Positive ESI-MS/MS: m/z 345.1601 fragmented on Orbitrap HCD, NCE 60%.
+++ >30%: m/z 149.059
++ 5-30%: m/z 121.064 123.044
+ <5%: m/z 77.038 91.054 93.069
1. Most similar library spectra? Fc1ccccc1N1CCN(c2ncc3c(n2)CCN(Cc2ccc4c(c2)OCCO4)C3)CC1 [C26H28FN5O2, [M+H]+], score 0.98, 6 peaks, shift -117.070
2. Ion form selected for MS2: [M+H]+
3. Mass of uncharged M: 344.1536
4. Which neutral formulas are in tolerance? C17H23F3N2S (-1.7 ppm), C19H21FN2O3 (-2.3 ppm), C11H23ClF2N6O2 (-3.2 ppm); 32 CHNOPSFCl formulas within 5 ppm
5. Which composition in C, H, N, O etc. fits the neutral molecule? C19H21FN2O3
6. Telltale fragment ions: 91.054 = benzyl/tropylium, 77.038 = phenyl
7. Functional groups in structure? tertiary amine; benzene ring; pyridine; pyrrolidine; aryl fluoride
8. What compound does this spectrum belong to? 2-({1-[(2,3-dihydro-1,4-benzodioxin-6-yl)methyl]pyrrolidin-3-yl}methoxy)-5-fluoropyridine
9. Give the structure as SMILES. Fc1ccc(OCC2CCN(Cc3ccc4c(c3)OCCO4)C2)nc1
